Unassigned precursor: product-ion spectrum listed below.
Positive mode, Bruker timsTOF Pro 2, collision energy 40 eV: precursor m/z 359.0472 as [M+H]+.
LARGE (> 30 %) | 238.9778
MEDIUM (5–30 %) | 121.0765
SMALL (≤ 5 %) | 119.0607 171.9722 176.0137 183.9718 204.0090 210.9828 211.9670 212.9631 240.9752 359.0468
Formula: C17H12Cl2N4O
Smiles: C1CN(C(=O)c2cnn(-c3ccc(Cl)cc3Cl)c2)c2ccncc21
